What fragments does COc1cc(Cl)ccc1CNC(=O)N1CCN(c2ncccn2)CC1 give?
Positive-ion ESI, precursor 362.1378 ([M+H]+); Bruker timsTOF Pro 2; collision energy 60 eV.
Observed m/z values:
#peak_mz,Height,assignment
125.0157,100,C7H6Cl+
122.0717,59,C6H8N3+
89.0387,21,C7H5+
155.0260,10,C8H8ClO+
99.0000,9,C5H4Cl+
95.0607,8,C5H7N2+
80.0495,7,C5H6N+
Ion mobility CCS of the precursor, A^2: 176.9
